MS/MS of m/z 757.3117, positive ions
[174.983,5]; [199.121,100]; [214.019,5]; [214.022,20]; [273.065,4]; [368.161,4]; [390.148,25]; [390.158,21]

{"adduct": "[2M+Na]+", "neutral_mass": "367.1620", "formula": "C17H20F3N5O", "smiles": "O=C(Nc1ccn(CC(F)(F)F)n1)N1CCCC(Nc2ccccc2)C1", "instrument": "Bruker timsTOF Pro 2", "collision_energy": "60 eV", "ccs": "258.3"}
